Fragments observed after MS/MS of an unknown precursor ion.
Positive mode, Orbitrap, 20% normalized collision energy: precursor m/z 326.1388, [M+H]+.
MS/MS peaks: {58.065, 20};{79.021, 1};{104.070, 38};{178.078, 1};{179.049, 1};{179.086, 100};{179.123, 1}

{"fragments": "179.086 C14H11+; 104.070 C4H10NO2+; 58.065 C3H8N+", "formula": "C19H19NO4", "smiles": "CC(C(=O)O)N(C)C(=O)OCC1c2ccccc2-c2ccccc21", "name": "Fmoc-N-Me-Ala-OH"}
